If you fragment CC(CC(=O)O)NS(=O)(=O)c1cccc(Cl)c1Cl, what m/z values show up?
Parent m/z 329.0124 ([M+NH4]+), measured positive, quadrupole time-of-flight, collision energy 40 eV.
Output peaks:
208.9234, 100 <C6H3Cl2O2S+>
172.9679, 39
144.9627, 35
251.9643, 29 <C8H8Cl2NO2S+>
251.9693, 10
CCS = 168.1
